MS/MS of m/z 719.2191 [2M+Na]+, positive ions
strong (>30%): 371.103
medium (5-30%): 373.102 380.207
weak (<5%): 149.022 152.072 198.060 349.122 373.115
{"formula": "C17H20N2O4S", "groups": "amide; phenol; sulfonamide; benzene ring", "smiles": "CNS(=O)(=O)c1cccc(C(C)NC(=O)c2ccc(C)c(O)c2)c1", "name": "3-hydroxy-4-methyl-N-{1-[3-(methylsulfamoyl)phenyl]ethyl}benzamide", "instrument": "Bruker timsTOF Pro 2", "collision_energy": "20/40/60 eV combined", "ccs": "255.9"}
